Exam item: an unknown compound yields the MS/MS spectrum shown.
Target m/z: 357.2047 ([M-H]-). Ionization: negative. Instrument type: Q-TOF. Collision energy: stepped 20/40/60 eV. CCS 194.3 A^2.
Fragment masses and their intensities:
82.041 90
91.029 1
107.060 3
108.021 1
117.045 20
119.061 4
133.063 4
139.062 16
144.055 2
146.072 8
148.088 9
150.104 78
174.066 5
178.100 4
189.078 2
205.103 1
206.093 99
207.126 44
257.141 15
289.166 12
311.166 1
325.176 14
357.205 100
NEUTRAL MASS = 358.2117
FORMULA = C18H26N6O2
RDBE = 9
SMILES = c1cnn(C2CCCC2)c1NC(=O)CN1CC(OC)CC1c1ncc[nH]1
NAME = N-(1-cyclopentyl-1H-pyrazol-5-yl)-2-[(4R)-2-(1H-imidazol-2-yl)-4-methoxypyrrolidin-1-yl]acetamide
